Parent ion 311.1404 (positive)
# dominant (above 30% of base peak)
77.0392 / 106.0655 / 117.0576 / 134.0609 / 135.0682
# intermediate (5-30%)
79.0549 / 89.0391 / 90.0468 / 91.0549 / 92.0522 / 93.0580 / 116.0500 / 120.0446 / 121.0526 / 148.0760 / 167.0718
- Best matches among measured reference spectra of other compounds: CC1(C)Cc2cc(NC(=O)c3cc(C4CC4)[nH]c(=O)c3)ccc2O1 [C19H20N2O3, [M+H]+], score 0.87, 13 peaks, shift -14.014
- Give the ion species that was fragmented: [M+H]+
- Based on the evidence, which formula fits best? C18H18N2O3
- Enter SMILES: O=C(Nc1ccc2c(c1)CCCO2)c1cc(C2CC2)[nH]c(=O)c1
- Which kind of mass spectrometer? Bruker timsTOF Pro 2
- CE: 60 eV
